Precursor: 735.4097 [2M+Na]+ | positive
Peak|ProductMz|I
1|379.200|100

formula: C21H28N2O3
instrument: Bruker timsTOF Pro 2
collision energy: 60 eV
ccs: 279.7
